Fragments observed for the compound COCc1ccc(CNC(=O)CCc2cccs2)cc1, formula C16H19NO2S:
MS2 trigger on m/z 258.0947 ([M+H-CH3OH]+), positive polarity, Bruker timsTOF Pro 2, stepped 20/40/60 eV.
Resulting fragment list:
Small peaks, 0-5% | 112.022	115.055 [C9H7+]	213.073
Mid-size peaks, 5-30% | 77.039 [C6H5+]	103.055 [C8H7+]	105.070 [C8H9+]	111.027 [C6H7S+]	117.070 [C9H9+]	119.074 [C8H9N+]	154.033 [C7H8NOS+]	187.058	199.058	216.085 [C13H14NS+]	241.069 [C15H13OS+]	258.095 [C15H16NOS+]
Big peaks, 30-100% | 91.055 [C7H7+]	93.070 [C7H9+]	97.011 [C5H5S+]	120.081 [C8H10N+]
CCS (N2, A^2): 149.5
